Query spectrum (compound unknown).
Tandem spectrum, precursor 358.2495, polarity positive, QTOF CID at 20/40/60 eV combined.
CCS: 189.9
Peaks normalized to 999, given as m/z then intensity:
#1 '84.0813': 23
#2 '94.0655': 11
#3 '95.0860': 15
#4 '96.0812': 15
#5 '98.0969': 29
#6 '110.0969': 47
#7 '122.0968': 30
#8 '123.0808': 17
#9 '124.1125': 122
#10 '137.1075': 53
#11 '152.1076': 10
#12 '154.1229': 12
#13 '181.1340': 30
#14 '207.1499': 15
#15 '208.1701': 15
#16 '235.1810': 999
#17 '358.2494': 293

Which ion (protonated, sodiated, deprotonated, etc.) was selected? [M+H]+. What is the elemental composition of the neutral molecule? C21H31N3O2. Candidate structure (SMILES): c1(NC2CCN(CCCC3(C#N)CCOCC3)CC2)cccc(OC)c1.
